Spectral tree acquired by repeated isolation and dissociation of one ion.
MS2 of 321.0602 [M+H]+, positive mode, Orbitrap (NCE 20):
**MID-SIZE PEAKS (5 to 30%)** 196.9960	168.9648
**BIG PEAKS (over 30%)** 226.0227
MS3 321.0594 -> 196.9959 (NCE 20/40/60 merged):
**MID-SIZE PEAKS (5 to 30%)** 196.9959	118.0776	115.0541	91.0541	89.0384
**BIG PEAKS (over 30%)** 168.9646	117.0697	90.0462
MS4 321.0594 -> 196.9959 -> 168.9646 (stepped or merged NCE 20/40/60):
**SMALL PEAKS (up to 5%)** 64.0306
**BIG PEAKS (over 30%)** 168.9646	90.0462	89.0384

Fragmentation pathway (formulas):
C15H18BrN2O+ -(C6H8N2O)-> C9H10Br+ -(C2H4)-> C7H6Br+
- Proposed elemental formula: C15H17BrN2O
- Please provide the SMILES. c1cccnc1OC(C)CNCc1ccc(Br)cc1
